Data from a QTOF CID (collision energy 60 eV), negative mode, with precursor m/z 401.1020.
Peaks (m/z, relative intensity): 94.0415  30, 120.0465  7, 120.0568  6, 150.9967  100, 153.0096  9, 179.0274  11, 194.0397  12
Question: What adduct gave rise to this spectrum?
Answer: [M+HCOO]-
Question: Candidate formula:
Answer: C18H17ClN4O2
Question: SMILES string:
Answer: c1(NC2CCN(C(=O)c3cc4cc(Cl)ccc4o3)CC2)cccnn1
